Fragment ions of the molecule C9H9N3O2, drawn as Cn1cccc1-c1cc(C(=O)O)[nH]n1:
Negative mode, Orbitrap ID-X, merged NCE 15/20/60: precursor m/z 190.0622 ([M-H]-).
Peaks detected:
40.0188[16]
65.0140[10]
105.0454[5]
146.0718[100]
190.0618[12]
